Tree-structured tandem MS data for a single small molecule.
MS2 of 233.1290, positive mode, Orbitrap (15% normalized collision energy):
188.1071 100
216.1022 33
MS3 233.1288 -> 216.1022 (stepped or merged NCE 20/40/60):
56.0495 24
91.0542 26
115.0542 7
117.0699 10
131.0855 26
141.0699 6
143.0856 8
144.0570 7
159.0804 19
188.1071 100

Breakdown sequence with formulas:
C13H17N2O2+ -(H3N)-> C13H14NO2+
1. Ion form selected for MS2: [M+H]+
2. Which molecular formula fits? C13H16N2O2
3. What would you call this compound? E1R
4. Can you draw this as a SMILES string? CC1C(c2ccccc2)CC(=O)N1CC(N)=O
